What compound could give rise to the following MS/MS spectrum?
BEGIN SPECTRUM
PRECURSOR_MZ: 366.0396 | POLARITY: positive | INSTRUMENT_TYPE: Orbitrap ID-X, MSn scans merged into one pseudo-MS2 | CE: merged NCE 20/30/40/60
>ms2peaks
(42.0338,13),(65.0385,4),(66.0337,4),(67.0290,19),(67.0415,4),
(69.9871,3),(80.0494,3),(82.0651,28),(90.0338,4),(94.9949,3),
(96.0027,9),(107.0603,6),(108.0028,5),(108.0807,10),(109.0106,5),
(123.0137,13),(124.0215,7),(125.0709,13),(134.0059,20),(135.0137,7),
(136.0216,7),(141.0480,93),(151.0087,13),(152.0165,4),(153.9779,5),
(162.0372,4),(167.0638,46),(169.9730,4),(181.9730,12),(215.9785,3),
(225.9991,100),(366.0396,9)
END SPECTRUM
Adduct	[M+H]+
Neutral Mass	365.0326
Precursor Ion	C15H16N3O2S3+
Fragments	225.9991 C9H8NO2S2+; 181.9730 C7H4NOS2+; 167.0638 C8H11N2S+; 141.0480 C6H9N2S+; 136.0216 C7H6NS+; 135.0137 C7H5NS+; 134.0059 C7H4NS+; 123.0137 C6H5NS+
Formula	C15H15N3O2S3
Rdbe	10
Smiles	c1ccc2sc(S(=O)(=O)CCSc3nc(C)cc(C)n3)nc2c1
